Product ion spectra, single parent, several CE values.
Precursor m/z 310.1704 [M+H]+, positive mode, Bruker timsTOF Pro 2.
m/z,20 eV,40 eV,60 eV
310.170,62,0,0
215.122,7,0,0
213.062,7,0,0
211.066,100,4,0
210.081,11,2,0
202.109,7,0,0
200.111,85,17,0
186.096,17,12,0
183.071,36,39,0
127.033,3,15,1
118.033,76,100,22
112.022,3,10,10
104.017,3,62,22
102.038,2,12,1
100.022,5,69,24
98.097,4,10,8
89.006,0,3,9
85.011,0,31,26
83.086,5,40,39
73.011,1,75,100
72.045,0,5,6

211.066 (C8H11N4OS+) dominates at low energy and 73.011 (C3H5S+) at high energy.
Question: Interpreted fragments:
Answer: 211.066 C8H11N4OS+; 210.081 C8H12N5S+; 200.111 C10H18NOS+; 186.096 C9H16NOS+; 183.071 C7H11N4S+; 118.033 C4H8NOS+; 112.022 C5H6NS+; 104.017 C3H6NOS+
Question: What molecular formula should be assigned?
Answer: C14H23N5OS
Question: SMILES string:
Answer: CC(SCc1nnnn1C1CC1)C(=O)NC1CCCCC1
Question: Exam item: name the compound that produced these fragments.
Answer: N-cyclohexyl-2-{[(1-cyclopropyl-1H-1,2,3,4-tetrazol-5-yl)methyl]sulfanyl}propanamide
